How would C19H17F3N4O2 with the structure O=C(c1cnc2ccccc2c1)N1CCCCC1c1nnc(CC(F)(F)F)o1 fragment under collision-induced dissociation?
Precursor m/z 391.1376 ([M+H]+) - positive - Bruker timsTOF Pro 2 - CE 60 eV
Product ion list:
101.039	8
128.050	100	C9H6N+
130.066	5	C9H8N+
155.061	3	C10H7N2+
156.045	35	C10H6NO+
158.061	6	C10H8NO+
CCS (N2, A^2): 193.6
